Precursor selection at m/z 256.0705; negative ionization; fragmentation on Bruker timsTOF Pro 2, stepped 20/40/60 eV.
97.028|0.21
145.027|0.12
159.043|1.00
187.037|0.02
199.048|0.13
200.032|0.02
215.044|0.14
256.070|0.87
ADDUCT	[M-H]-
FORMULA	C11H10F3N3O
RDBE	7
SMILES	Cc1noc(NCc2cccc(C(F)(F)F)c2)n1
